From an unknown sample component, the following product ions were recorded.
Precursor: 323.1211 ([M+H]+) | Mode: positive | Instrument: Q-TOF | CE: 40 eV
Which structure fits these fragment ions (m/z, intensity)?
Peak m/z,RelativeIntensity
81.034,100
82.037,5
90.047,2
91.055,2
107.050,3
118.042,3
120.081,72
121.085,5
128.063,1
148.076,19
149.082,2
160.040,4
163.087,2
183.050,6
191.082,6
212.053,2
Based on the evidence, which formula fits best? C16H16F2N2O3. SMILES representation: C(c1ccco1)N(Cc1ccc(C(=O)NC)cc1)C(=O)C(F)F.
